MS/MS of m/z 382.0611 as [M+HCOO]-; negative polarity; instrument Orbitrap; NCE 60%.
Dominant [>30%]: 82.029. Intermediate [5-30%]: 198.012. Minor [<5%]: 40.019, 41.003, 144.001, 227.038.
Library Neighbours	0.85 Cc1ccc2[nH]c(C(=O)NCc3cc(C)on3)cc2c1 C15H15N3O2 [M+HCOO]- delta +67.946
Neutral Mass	337.0629
Formula	C15H13ClFN3O3
Fragments	82.029 C4H4NO-
Groups	amide; benzene ring; aryl fluoride; aryl chloride
Smiles	c1(NC(=O)C2CN(C(=O)c3cc(C)on3)C2)ccc(F)c(Cl)c1
